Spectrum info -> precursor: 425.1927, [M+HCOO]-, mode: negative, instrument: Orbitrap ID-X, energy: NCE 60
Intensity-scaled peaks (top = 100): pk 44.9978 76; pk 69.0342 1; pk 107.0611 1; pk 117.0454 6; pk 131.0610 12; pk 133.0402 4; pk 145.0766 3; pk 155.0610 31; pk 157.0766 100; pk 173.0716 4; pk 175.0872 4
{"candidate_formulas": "C22H33ClOS (+1.1 ppm), C15H25ClN10 (-1.9 ppm), C12H28N8O4S (-2.4 ppm), C20H24N6O2 (-4.1 ppm); 31 CHNOPSFCl formulas within 5 ppm", "formula": "C20H24N6O2", "precursor_ion": "C21H25N6O4-", "fragments": "157.0766 C10H9N2-; 155.0610 C10H7N2-; 131.0610 C8H7N2-", "smiles": "c1(N2CCCC2=O)ccccc1NC(=O)NC1CCCN(c2ncccn2)C1"}
